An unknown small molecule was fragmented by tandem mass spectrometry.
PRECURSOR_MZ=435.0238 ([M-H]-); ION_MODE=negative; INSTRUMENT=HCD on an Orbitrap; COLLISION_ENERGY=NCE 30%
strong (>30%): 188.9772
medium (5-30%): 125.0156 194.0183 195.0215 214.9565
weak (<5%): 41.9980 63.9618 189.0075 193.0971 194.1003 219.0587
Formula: C19H17ClN2O4S2
Smiles: c1cc(Cl)ccc1S(=O)(=O)CC(=O)Nc1nc(-c2ccc(OCC)cc2)cs1
